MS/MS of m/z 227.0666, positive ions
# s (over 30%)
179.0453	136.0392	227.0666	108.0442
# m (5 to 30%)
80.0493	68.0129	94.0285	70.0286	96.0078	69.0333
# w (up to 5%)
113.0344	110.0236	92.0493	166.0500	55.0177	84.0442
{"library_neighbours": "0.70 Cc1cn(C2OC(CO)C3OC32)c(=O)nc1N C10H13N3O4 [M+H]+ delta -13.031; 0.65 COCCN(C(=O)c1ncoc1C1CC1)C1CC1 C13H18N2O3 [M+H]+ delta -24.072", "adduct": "[M+H]+", "formula": "C9H10N2O5", "fragments": "179.0453 C8H7N2O3+; 166.0500 C8H8NO3+; 136.0392 C7H6NO2+; 113.0344 C4H5N2O2+; 96.0078 C4H2NO2+; 69.0333 C4H5O+; 55.0177 C3H3O+", "class": "Organoheterocyclic compounds > Diazines > Pyrimidines and pyrimidine derivatives", "smiles": "O=c1ccn2c(n1)OC1C(O)C(CO)OC12", "instrument": "Orbitrap ID-X", "collision_energy": "NCE 20/30/60 merged"}
